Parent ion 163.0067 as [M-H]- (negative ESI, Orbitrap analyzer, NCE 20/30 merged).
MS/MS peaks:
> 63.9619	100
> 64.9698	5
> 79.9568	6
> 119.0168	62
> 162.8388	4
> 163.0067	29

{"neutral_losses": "CO2 (carbon dioxide) to 119.0168", "formula": "C5H8O4S", "smiles": "O=C(O)C1CCS(=O)(=O)C1"}
